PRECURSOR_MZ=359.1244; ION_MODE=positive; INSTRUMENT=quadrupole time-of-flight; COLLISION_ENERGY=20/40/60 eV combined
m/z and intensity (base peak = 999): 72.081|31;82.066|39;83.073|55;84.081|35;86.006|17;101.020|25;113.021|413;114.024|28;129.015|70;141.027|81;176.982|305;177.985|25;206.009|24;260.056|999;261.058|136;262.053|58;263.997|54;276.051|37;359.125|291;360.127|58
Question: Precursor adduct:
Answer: [M+H]+
Question: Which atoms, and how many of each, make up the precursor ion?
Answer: C16H21F2N2O3S+
Question: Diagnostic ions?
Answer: 84.081 = tetrahydropyridinium (piperidine type)
Question: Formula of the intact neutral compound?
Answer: C16H20F2N2O3S
Question: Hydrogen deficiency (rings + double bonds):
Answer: 7
Question: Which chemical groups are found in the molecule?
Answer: amide, sulfonamide, benzene ring, piperidine, pyrrolidine, aryl fluoride
Question: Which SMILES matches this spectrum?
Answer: O=C(C1CCCCN1S(=O)(=O)c1cc(F)ccc1F)N1CCCC1
